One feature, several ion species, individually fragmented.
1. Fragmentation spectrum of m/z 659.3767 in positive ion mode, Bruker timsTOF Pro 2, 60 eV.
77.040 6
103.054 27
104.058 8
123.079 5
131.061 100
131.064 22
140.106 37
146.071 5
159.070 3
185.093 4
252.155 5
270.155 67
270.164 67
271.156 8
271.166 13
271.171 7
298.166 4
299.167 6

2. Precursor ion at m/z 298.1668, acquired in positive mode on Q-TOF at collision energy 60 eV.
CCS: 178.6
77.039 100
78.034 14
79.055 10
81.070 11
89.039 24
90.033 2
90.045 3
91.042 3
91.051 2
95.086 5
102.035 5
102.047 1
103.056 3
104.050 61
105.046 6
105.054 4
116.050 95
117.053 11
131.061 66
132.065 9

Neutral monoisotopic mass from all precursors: 329.1847 from 659.3767 as [2M+H]+, 329.1857 from 298.1668 as [M+H-CH3OH]+.
formula	C17H23N5O2
fragments	from the [2M+H]+ precursor, 298.166 C16H20N5O+, 140.106 C8H14NO+, 123.079 C8H11O+, 103.054 C8H7+, 77.040 C6H5+
smiles	COC1CCC(CC(=O)NCc2ccc(-c3nnn[nH]3)cc2)CC1
